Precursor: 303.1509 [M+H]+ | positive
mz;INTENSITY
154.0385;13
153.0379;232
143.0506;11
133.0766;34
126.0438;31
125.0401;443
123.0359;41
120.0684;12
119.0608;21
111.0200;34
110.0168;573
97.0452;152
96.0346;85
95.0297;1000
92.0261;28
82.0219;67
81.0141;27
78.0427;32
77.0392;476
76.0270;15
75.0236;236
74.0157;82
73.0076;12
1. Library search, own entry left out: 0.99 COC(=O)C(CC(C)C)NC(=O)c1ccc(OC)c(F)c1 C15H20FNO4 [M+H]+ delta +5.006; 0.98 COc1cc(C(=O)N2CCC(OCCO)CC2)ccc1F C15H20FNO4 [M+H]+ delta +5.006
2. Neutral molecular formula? C17H19FN2O2
3. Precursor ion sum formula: C17H20FN2O2+
4. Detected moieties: amide, methoxy, aniline nitrogen, benzene ring, aryl fluoride
5. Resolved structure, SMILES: N(C)(C)c1ccccc1N(C)C(=O)c1ccc(F)c(OC)c1
6. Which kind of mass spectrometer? Bruker timsTOF Pro 2
7. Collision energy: 60 eV
8. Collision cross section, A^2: 170.8
